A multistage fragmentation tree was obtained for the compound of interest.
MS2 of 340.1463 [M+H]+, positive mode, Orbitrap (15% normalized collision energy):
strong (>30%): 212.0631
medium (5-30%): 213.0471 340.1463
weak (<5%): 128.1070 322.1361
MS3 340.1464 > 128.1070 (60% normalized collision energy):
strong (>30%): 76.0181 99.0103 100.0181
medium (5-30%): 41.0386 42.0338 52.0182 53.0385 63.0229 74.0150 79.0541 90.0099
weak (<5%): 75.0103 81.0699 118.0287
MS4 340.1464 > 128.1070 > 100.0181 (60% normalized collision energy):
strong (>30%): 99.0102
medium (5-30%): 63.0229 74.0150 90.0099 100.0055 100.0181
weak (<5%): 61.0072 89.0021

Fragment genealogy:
C16H20F2N3O3+ -(C9H6F2N2O2)-> C7H14NO+ -(H12O)-> C7H2N+
Identify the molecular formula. C16H19F2N3O3. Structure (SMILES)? O=C(NC1(CCO)CCOCC1)c1cccc2[nH]c(C(F)F)nc12. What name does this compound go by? 2-(difluoromethyl)-N-[4-(2-hydroxyethyl)oxan-4-yl]-1H-1,3-benzodiazole-4-carboxamide.
